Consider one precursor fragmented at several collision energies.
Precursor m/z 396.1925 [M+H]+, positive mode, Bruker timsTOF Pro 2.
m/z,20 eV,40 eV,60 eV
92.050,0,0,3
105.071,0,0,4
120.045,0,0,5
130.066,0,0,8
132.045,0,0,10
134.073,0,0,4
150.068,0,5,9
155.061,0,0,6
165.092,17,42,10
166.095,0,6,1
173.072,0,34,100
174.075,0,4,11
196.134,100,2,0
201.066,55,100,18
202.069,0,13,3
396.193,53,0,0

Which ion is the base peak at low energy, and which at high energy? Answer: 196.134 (C11H18NO2+) and 173.072 (C10H9N2O+), respectively.
Q: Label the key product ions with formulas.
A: 201.066 C11H9N2O2+, 196.134 C11H18NO2+, 173.072 C10H9N2O+, 165.092 C10H13O2+
Q: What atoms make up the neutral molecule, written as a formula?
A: C22H25N3O4
Q: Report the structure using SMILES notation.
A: COc1ccc(CCN(C)C(=O)CCc2nc3ccccc3c(=O)[nH]2)cc1OC
Q: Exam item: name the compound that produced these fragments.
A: N-[2-(3,4-dimethoxyphenyl)ethyl]-N-methyl-3-(4-oxo-3,4-dihydroquinazolin-2-yl)propanamide
